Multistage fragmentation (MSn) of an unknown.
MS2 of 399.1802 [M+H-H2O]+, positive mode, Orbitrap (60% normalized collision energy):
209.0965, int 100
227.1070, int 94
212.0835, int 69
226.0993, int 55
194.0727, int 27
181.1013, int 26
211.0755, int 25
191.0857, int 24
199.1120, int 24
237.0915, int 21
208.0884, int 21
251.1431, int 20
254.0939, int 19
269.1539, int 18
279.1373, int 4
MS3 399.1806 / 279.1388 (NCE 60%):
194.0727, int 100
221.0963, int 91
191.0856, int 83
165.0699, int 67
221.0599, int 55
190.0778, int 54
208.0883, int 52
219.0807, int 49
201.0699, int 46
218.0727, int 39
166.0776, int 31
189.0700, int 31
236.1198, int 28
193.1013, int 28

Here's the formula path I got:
C23H27O6+, minus C4H8O4 gives C19H19O2+
Give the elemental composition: C23H28O7. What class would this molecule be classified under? Lipids and lipid-like molecules > Steroids and steroid derivatives. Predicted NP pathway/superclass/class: Terpenoids; Diterpenoids. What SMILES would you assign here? COC(=O)C1(C)C(=O)C=CC2(C)c3c(O)cc(C(C)C)cc3C(O)C(OC(C)=O)C12.
